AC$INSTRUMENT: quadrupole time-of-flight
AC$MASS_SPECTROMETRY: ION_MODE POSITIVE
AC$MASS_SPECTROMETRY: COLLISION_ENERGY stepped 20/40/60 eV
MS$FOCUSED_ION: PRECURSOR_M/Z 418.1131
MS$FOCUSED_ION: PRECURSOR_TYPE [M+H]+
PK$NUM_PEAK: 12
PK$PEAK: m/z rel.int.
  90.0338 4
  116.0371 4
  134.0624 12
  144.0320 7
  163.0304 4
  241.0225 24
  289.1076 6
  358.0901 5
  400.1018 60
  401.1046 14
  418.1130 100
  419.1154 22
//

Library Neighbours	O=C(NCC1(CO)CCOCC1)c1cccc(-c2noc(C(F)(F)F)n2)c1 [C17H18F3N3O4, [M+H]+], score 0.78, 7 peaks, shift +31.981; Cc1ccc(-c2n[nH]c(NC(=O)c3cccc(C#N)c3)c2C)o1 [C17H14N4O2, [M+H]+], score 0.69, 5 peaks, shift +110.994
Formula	C19H14F3N5O3
Fragments	400.1018 C19H13F3N5O2+; 358.0901 C17H11F3N5O+; 241.0225 C10H4F3N2O2+
Groups	amide, benzene ring, furan, pyrazole, trifluoromethyl
Smiles	Cc1ccc(-c2n[nH]c(NC(=O)c3cccc(-c4noc(C(F)(F)F)n4)c3)c2C)o1
